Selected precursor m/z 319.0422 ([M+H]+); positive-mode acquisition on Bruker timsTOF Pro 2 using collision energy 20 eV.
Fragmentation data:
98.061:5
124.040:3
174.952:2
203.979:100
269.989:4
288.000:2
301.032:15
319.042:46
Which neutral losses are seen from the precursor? H2O (water) to 301.032
What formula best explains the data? C11H14N2O5S2
SMILES: CNS(=O)(=O)c1csc(C(=O)N2CCC(C(=O)O)C2)c1
Molecule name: 1-[4-(methylsulfamoyl)thiophene-2-carbonyl]pyrrolidine-3-carboxylic acid
